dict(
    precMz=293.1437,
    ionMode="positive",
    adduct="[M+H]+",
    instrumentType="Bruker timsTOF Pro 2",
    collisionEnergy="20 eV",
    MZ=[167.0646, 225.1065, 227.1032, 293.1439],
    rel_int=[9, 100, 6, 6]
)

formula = C14H20N4OS
groups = amide, imidazole, thiazole
name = N-[1-(1H-imidazol-1-yl)propan-2-yl]-2-[2-(propan-2-yl)-1,3-thiazol-4-yl]acetamide
smiles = CC(Cn1ccnc1)NC(=O)Cc1csc(C(C)C)n1
